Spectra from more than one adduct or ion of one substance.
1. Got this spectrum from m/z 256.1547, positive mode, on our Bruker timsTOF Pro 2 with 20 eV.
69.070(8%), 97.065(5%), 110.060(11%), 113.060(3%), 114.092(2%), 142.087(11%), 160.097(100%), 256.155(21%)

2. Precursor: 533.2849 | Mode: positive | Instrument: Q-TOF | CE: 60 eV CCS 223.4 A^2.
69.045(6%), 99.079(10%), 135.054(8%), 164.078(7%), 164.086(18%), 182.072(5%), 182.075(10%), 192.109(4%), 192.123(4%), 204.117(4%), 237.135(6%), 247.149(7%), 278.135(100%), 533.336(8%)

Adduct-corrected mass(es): 255.1474 from 256.1547 as [M+H]+, 255.1478 from 533.2849 as [2M+Na]+.
Provide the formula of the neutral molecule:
C13H21NO4
What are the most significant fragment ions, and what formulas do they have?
from the [M+H]+ precursor, 160.097 C7H14NO3+; 142.087 C7H12NO2+; 110.060 C6H8NO+; 97.065 C6H9O+; 69.070 C5H9+
SMILES:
C1CC(COC)(C(=O)O)CN1C(=O)C1CCCC1
